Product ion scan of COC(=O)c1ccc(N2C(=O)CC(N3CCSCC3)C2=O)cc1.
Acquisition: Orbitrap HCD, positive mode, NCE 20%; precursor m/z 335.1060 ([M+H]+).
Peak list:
Small peaks (0-5%):
130.0681 [C6H12NS+] / 156.0473 [C7H10NOS+] / 261.0869 [C13H13N2O4+] / 293.0956 [C14H17N2O3S+] / 307.0746 [C14H15N2O4S+]
Mid-size peaks (5-30%):
307.1112 [C15H19N2O3S+]
Big peaks (30-100%):
335.1060 [C16H19N2O4S+]
